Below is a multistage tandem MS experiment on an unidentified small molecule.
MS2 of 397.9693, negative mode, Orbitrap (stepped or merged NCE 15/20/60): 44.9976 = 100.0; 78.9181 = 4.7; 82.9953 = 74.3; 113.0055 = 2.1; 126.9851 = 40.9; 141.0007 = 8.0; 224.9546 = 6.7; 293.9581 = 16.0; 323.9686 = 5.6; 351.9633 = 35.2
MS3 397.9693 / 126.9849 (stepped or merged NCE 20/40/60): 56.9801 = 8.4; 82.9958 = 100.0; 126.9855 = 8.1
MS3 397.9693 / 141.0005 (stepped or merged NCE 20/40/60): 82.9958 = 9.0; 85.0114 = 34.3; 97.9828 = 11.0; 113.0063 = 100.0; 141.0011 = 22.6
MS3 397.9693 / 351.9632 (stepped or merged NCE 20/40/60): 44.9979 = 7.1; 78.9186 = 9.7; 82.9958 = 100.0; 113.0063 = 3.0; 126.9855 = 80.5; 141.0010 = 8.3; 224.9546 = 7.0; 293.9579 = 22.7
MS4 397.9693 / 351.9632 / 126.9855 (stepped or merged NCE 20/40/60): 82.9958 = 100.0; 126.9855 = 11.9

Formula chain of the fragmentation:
C15H13BrNO5S-, minus C10H10BrNO3 gives C5H3O2S-
C15H13BrNO5S-, minus C9H8BrNO3 gives C6H5O2S-
C15H13BrNO5S-, minus CH2O2 gives C14H11BrNO3S-, minus C9H8BrNO gives C5H3O2S-
ADDUCT: [M+HCOO]-
FORMULA: C14H12BrNO3S
SMILES: O=C(COC(=O)c1ccsc1)NCc1ccc(Br)cc1
